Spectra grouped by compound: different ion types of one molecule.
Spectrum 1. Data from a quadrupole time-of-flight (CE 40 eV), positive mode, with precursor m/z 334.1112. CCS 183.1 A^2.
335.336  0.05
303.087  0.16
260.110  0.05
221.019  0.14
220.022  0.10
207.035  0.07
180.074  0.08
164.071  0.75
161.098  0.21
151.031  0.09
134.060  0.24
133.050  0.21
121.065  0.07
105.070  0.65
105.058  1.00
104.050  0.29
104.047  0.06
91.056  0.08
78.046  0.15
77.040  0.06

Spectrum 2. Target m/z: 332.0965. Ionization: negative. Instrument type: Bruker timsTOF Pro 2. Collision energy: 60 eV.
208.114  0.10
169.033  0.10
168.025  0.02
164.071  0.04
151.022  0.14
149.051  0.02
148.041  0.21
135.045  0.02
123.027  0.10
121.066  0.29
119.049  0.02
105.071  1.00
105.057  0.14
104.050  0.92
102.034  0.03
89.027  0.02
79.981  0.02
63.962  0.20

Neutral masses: 333.1039 from 334.1112 as [M+H]+; 333.1038 from 332.0965 as [M-H]-.
Question: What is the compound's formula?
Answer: C17H19NO4S
Question: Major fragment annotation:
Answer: from the [M-H]- precursor, 148.041 C8H6NO2-, 121.066 C8H9O-, 105.071 C8H9-, 104.050 C7H6N-, 63.962 O2S-
Question: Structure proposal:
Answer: c1cc(C)cc(C)c1S(=O)(=O)Nc1cc(C(=O)OC)ccc1C
